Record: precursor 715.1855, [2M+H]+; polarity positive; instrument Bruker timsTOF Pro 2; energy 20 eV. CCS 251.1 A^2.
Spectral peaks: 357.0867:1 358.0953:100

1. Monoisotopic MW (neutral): 357.0880
2. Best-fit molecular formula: C18H16ClN3O3
